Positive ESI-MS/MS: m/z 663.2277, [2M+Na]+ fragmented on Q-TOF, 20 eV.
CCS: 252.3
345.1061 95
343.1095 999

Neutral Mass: 320.1195
Formula: C16H20N2O3S
Precursor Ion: C32H40N4NaO6S2+
Rdbe: 8
